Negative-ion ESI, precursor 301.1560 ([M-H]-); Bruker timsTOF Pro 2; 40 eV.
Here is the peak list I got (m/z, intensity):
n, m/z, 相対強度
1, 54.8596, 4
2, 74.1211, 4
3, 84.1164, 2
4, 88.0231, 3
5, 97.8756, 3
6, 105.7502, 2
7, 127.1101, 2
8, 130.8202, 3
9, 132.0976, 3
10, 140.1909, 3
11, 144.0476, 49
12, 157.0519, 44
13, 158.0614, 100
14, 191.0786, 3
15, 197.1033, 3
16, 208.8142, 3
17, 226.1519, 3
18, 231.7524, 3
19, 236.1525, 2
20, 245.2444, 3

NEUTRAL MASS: 302.1630
PRECURSOR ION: C17H21N2O3-
FRAGMENTS: 158.0614 C10H8NO-; 157.0519 C10H7NO-
FORMULA: C17H22N2O3
RDBE: 8
GROUPS: amide; alcohol; benzene ring; pyridine
SMILES: C(C)(C)(NC(=O)Cn1ccc(=O)c2ccccc21)C(C)(C)O
